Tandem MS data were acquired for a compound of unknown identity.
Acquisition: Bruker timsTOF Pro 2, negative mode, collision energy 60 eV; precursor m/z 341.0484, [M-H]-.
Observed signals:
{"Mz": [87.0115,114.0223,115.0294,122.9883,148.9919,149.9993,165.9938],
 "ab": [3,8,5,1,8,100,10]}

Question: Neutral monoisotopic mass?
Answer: 342.0553
Question: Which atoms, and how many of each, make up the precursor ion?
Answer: C13H14ClN4O3S-
Question: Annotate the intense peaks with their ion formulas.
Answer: 148.9919 C7H2ClN2-; 115.0294 C7H3N2-
Question: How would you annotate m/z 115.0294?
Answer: C7H3N2-
Question: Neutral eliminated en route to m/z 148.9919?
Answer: C6H12N2O3S
Question: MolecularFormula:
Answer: C13H15ClN4O3S
Question: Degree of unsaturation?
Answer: 8
Question: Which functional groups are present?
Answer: amide; sulfonamide; pyridine; pyrrolidine; aryl chloride
Question: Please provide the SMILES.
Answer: CC(=O)NC1CCN(S(=O)(=O)c2c[nH]c3ncc(Cl)cc23)C1
Question: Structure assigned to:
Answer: N-[1-({5-chloro-1H-pyrrolo[2,3-b]pyridin-3-yl}sulfonyl)pyrrolidin-3-yl]acetamide
